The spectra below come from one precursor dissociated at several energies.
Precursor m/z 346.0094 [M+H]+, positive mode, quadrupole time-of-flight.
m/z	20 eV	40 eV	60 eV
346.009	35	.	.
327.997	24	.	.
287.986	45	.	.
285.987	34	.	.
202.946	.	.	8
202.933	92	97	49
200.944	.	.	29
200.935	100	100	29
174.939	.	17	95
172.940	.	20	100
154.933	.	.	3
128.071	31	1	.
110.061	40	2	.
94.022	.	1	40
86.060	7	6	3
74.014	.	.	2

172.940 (C6H3BrF+) becomes the base peak at high energy, while 200.935 (C7H3BrFO+) holds that role at low energy.
1. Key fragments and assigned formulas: 327.997 C13H12BrFNO3+, 285.987 C11H10BrFNO2+, 200.935 C7H3BrFO+, 172.940 C6H3BrF+, 128.071 C6H10NO2+, 94.022 C6H3F+
2. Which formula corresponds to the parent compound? C13H13BrFNO4
3. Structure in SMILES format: O=C(O)CC1CN(C(=O)c2ccc(Br)c(F)c2)CCO1
